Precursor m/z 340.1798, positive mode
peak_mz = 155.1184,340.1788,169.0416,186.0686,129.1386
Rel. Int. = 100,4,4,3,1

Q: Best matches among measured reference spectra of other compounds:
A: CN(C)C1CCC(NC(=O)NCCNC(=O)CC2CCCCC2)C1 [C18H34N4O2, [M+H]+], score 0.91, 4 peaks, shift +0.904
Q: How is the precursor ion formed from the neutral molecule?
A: [M+H]+
Q: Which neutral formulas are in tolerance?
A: C12H23F2N5O4 (+2.1 ppm), C23H21N3 (-3.0 ppm), C17H26ClN3O2 (+3.4 ppm), C10H20F3N9O (-5.2 ppm), C13H24F3N5S (+6.1 ppm); 32 CHNOPSFCl formulas within 10 ppm
Q: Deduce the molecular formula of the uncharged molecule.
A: C17H26ClN3O2
Q: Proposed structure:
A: COCC(NC(=O)NCC1(C)CCNCC1)c1ccc(Cl)cc1
Q: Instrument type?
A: Bruker timsTOF Pro 2
Q: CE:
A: 20 eV
Q: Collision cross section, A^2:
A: 184.8
